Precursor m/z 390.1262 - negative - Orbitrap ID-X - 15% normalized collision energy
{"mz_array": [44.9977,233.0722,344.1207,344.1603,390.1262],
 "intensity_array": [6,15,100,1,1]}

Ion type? [M+HCOO]-
Which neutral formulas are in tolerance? C11H14F3N9O (+1.9 ppm), C18H17F2N3O2 (-2.6 ppm), C24H15N3 (+4.1 ppm); 34 CHNOPSFCl formulas within 5 ppm
So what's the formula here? C18H17F2N3O2
In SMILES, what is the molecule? Cc1cc(N2CCC(NC(=O)Nc3ccc(F)cc3)C2=O)ccc1F
What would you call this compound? 3-[1-(4-FLUORO-3-METHYLPHENYL)-2-OXOPYRROLIDIN-3-YL]-1-(4-FLUOROPHENYL)UREA
